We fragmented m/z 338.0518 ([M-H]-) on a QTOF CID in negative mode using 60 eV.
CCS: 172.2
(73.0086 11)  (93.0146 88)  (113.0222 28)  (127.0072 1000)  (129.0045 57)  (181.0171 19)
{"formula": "C15H12ClF2N3O2", "smiles": "O=C(CCNC(=O)c1ccc(F)cc1F)Nc1ccc(Cl)cn1"}
